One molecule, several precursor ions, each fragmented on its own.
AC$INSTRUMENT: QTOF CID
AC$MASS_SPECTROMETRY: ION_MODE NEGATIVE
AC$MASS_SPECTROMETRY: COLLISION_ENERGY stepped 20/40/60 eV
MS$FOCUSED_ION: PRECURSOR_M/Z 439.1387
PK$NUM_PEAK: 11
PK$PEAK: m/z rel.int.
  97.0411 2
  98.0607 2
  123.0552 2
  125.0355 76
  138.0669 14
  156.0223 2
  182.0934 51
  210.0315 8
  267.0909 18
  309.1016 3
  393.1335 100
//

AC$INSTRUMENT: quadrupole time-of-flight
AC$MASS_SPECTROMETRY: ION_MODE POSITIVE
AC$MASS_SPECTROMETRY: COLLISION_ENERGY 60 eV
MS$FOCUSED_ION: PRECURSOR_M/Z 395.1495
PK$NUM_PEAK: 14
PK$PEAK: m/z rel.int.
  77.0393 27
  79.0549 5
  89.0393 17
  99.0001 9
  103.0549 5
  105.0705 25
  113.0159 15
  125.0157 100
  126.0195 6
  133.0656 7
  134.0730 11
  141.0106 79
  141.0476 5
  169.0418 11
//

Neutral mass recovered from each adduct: 394.1405 from 439.1387 as [M+HCOO]-, 394.1422 from 395.1495 as [M+H]+.
Molecular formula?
C18H23ClN4O4
What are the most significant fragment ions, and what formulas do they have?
from the [M+H]+ precursor, 141.0106 C7H6ClO+; 125.0157 C7H6Cl+; 105.0705 C8H9+; 89.0393 C7H5+; 77.0393 C6H5+
Top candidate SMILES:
CCOc1cc(Cl)ccc1CNC(=O)N1CC(C)OC(c2nc(C)no2)C1
